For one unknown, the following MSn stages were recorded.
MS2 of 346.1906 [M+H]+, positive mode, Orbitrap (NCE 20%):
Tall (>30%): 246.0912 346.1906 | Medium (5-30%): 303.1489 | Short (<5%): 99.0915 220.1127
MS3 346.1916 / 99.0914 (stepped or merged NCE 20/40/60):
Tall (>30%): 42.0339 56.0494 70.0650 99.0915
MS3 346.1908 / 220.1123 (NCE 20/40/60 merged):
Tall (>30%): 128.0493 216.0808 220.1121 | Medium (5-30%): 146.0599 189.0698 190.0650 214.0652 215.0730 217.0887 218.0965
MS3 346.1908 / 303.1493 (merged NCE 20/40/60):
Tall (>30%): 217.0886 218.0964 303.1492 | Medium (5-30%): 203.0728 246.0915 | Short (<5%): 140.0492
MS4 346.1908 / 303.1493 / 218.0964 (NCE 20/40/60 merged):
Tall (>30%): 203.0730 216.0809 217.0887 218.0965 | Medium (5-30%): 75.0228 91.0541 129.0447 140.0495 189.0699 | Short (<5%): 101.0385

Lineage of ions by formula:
C22H24N3O+, minus C17H13NO gives C5H11N2+
C22H24N3O+, minus C6H10N2O gives C16H14N+
C22H24N3O+, minus C2H5N gives C20H19N2O+, minus C4H7NO gives C16H12N+
1. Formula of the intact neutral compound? C22H23N3O
2. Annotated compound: 2-(3-methylphenyl)-4-[(4-methyl-1-piperazinyl)carbonyl]quinoline
3. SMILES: Cc1cccc(-c2cc(C(=O)N3CCN(C)CC3)c3ccccc3n2)c1
